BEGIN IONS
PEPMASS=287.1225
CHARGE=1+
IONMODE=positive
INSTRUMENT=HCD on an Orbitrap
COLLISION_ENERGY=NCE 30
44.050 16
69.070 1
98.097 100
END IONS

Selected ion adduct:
[M+H]+
Q: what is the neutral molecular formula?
C13H19FN2O2S
What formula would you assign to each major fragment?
98.097 C6H12N+; 44.050 C2H6N+
Functional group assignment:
secondary amine; sulfonamide; benzene ring; aryl fluoride
Please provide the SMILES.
CN(C1CCCNCC1)S(=O)(=O)c1cccc(F)c1
